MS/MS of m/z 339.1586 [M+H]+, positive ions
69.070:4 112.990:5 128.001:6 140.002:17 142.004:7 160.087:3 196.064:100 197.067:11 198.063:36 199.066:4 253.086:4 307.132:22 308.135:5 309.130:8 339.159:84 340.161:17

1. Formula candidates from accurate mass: C16H23ClN4O2 (+1.1 ppm), C14H27FN2O2S2 (+4.5 ppm), C15H27ClO6 (+5.0 ppm); 53 CHNOPSFCl formulas within 10 ppm
2. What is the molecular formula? C16H23ClN4O2
3. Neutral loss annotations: CH4O (methanol) to 307.132
4. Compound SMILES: C1CC(OC)CCN1C(=O)c1nc(N2CCCCC2)ncc1Cl
5. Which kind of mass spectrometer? Bruker timsTOF Pro 2
6. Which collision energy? stepped 20/40/60 eV
7. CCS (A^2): 179.0
